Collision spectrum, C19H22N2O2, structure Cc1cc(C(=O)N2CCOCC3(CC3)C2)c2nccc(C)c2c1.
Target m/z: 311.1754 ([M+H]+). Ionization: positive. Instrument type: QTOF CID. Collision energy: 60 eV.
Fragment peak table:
#1 (116.050 10%)
#2 (127.055 21%) = C10H7+
#3 (128.063 51%)
#4 (129.070 53%)
#5 (141.058 28%) = C10H7N+
#6 (154.066 33%) = C11H8N+
#7 (156.081 100%) = C11H10N+
#8 (184.076 25%) = C12H10NO+
CCS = 173.3
